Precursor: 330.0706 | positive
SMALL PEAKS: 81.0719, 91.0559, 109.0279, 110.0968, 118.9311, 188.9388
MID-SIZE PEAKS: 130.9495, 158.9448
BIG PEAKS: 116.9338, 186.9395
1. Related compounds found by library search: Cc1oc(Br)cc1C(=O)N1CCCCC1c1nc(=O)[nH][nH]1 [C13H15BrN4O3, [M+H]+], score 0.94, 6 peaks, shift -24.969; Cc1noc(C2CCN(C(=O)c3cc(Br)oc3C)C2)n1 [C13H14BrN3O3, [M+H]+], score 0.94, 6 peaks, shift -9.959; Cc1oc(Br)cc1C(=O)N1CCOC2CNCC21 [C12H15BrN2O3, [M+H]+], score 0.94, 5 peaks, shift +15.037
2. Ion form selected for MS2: [M+H]+
3. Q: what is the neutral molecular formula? C14H20BrNO3
4. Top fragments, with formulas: 186.9395 C6H4BrO2+; 158.9448 C5H4BrO+; 130.9495 C4H4Br+; 116.9338 C3H2Br+; 110.0968 C7H12N+
5. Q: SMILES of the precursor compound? Cc1oc(Br)cc1C(=O)N1CCCC(CCO)CC1
6. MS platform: Bruker timsTOF Pro 2
7. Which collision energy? 60 eV
8. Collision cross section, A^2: 166.8
